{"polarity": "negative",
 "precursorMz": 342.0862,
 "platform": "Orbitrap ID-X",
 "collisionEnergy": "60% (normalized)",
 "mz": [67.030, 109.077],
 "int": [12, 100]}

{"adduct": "[M+Cl]-", "neutral_mass": "307.1166", "formula": "C12H19F2N3O2S", "fragments": "109.077 C6H9N2-, 67.030 C3H3N2-", "smiles": "CC(C)n1cc(S(=O)(=O)NC2CCC(F)(F)CC2)cn1", "name": "N-(4,4-difluorocyclohexyl)-1-(propan-2-yl)-1H-pyrazole-4-sulfonamide"}
